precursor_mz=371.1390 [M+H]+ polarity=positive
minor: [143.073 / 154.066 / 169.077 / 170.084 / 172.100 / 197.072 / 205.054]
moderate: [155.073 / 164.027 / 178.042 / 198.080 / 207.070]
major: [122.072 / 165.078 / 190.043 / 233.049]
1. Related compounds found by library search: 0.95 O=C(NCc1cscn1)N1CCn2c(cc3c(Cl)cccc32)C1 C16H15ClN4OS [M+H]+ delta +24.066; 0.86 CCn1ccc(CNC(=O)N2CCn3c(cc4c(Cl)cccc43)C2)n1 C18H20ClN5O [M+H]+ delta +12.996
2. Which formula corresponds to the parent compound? C18H19ClN6O
3. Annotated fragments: 233.049 C12H10ClN2O+; 207.070 C11H12ClN2+; 190.043 C11H9ClN+; 165.078 C7H9N4O+; 122.072 C6H8N3+
4. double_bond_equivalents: 12
5. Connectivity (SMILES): O=C(NCc1nc(C2CC2)n[nH]1)N1CCn2c(cc3c(Cl)cccc32)C1
6. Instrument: Bruker timsTOF Pro 2
7. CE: 40 eV
8. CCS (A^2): 186.3
